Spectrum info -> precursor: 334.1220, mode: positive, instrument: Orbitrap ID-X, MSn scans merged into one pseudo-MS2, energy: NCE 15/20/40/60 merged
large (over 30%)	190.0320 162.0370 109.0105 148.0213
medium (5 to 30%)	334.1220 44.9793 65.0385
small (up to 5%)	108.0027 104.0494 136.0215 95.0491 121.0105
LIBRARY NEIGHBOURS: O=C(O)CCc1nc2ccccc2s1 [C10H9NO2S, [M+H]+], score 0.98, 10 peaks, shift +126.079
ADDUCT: [M+H]+
FORMULA: C16H19N3O3S
PRECURSOR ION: C16H20N3O3S+
SMILES: NC(=O)C1(O)CCN(C(=O)CCc2nc3ccccc3s2)CC1
